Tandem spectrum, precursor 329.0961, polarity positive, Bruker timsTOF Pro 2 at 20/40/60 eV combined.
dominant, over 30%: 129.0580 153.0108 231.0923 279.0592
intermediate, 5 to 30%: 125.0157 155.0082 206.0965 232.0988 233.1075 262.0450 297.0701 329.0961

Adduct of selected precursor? [M+H]+. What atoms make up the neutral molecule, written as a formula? C17H16N2O3S. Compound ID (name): N-[3-(methoxymethyl)phenyl]quinoline-5-sulfonamide. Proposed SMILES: c1ccnc2cccc(S(=O)(=O)Nc3cccc(COC)c3)c12.
